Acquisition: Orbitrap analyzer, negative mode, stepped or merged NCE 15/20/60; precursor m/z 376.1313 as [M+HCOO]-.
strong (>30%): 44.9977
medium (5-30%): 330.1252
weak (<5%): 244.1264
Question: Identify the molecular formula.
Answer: C17H18FN3O3
Question: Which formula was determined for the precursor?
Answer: C18H19FN3O5-
Question: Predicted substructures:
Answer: amide; benzene ring; piperazine; aryl fluoride
Question: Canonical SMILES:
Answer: CC(=O)N1CCN(C(=O)Cc2cc(-c3ccc(F)cc3)on2)CC1
